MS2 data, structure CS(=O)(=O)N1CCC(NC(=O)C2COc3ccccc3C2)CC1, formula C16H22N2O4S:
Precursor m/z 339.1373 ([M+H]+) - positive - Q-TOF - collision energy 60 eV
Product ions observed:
105.0705/1.000 133.0658/0.212 103.0551/0.198 79.0549/0.181 84.0813/0.174 77.0394/0.168 115.0550/0.042
Ion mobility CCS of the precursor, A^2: 174.1
